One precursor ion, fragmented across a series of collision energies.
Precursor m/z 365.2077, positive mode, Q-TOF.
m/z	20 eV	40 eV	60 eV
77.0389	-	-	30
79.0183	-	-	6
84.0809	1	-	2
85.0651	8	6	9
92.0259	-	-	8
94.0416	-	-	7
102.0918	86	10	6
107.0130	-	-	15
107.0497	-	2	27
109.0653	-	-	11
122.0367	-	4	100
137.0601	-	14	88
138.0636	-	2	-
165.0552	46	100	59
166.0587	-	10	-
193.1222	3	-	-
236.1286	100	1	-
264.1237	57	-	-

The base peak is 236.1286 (C13H18NO3+) when the collision energy is low and 122.0367 (C7H6O2+) when it is high.
ADDUCT: [M+H]+
FORMULA: C19H28N2O5
SMILES: COc1cc(OC)cc(C(=O)NC(C(=O)NCC2CCCO2)C(C)C)c1
